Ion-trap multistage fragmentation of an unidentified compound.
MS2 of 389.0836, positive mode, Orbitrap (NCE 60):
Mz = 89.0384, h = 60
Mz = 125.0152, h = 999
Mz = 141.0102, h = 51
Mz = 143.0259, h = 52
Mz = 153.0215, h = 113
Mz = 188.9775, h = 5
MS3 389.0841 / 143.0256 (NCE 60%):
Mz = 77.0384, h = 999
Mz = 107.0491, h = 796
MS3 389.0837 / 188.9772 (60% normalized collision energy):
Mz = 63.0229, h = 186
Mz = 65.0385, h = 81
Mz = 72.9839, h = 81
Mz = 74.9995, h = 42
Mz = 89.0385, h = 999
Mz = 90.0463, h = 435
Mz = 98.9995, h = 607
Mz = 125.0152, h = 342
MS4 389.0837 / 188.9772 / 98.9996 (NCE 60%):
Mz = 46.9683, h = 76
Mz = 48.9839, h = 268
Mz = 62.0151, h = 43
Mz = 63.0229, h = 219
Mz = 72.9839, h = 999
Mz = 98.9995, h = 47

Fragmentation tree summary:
C18H18ClN4O2S+, minus C11H12N4 gives C7H6ClO2S+
Identify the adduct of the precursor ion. [M+H]+. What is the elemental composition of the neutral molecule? C18H17ClN4O2S. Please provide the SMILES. O=S(=O)(c1cc(Cl)ccc1C)N1CC(n2cc(-c3ccccc3)nn2)C1.
